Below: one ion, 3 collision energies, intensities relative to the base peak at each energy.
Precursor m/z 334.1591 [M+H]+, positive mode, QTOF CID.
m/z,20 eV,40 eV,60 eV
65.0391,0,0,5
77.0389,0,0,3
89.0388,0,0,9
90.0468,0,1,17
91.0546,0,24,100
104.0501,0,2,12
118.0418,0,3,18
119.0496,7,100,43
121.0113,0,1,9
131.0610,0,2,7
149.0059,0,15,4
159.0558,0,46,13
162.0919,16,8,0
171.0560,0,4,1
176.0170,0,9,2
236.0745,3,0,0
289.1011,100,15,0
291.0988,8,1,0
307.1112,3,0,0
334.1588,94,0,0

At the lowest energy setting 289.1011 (C15H17N2O2S+) is the base peak; at the highest, 91.0546 (C7H7+) is.
{"fragments": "289.1011 C15H17N2O2S+, 162.0919 C10H12NO+, 149.0059 C8H5OS+, 119.0496 C8H7O+, 104.0501 C7H6N+, 91.0546 C7H7+, 90.0468 C7H6+", "formula": "C17H23N3O2S", "smiles": "c1(CSCc2cccc(C(=O)N(C)C)c2)nc(C(C)(C)C)no1", "name": "3-({[(3-tert-butyl-1,2,4-oxadiazol-5-yl)methyl]sulfanyl}methyl)-N,N-dimethylbenzamide"}
